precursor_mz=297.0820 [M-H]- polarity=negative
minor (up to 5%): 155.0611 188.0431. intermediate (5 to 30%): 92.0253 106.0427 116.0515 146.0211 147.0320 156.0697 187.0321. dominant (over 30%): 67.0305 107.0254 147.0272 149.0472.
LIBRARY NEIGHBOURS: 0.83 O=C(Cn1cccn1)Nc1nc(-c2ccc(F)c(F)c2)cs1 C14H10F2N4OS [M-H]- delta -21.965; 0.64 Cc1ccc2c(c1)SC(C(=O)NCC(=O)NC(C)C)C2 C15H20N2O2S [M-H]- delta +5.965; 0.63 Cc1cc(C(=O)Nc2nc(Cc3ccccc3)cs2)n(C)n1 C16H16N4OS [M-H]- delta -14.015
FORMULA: C15H14N4OS
PRECURSOR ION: C15H13N4OS-
FRAGMENTS: 188.0431 C10H8N2S-; 187.0321 C10H7N2S-; 107.0254 C5H3N2O-; 106.0427 C5H4N3-; 67.0305 C3H3N2-
SMILES: Cc1ccc(-c2csc(NC(=O)Cn3cccn3)n2)cc1
INSTRUMENT: Bruker timsTOF Pro 2
COLLISION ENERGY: 60 eV
CCS: 175.1
